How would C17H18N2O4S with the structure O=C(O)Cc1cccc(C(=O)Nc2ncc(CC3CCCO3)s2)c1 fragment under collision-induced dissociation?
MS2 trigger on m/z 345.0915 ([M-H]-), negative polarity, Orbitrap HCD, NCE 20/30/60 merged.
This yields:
159.056 / 346
190.017 / 169
267.113 / 174
301.101 / 999 <C16H17N2O2S->
